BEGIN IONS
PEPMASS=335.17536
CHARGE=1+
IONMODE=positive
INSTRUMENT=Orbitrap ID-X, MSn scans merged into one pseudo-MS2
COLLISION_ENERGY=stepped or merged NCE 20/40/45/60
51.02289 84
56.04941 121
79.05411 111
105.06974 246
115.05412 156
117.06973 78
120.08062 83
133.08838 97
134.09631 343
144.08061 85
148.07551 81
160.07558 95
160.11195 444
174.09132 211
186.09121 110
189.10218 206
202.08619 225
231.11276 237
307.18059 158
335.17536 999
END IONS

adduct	[M+H]+
formula	C21H22N2O2
smiles	Cc1ccc(N2C(=O)CC(N3CCc4ccccc4C3)C2=O)cc1C
